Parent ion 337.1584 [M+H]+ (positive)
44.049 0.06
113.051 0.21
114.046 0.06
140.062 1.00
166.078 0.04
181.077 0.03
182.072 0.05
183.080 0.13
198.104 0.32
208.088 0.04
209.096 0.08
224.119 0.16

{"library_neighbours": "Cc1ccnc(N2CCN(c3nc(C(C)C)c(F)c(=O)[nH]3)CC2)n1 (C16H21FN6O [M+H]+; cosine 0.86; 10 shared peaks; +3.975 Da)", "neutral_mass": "336.1510", "formula": "C15H18F2N6O", "smiles": "CC(C)c1nc(N2CCN(c3ncncc3F)CC2)[nH]c(=O)c1F", "instrument": "Orbitrap ID-X", "collision_energy": "NCE 60%"}
